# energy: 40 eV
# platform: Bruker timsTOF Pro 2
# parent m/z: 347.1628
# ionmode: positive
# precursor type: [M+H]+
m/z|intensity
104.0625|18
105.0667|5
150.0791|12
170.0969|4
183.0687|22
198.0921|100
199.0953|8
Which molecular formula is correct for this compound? C19H18N6O
Functional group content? aniline nitrogen; benzene ring; pyridine; pyrazole; pyrimidine
2D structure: CC(Nc1ncnc2c1cnn2C)c1ccc(Oc2cccnc2)cc1
